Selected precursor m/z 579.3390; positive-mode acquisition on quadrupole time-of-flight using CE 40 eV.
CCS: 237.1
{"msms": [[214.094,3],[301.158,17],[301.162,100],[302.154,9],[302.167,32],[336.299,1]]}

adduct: [2M+Na]+
neutral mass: 278.1743
formula: C14H22N4O2
